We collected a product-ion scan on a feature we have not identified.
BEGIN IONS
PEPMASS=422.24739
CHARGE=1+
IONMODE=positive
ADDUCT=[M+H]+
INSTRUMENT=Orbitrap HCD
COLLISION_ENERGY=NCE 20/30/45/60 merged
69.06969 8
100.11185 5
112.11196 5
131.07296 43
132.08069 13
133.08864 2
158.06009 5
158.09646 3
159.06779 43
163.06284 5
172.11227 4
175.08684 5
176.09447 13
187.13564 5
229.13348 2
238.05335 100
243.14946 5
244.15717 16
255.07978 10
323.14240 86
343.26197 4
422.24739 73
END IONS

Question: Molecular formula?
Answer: C22H35N3O3S
Question: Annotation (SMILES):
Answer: S(C)(=O)(=O)N1CCCc2cc(C(=O)NCC(C(C)C)N3CCC(C)CC3)ccc21
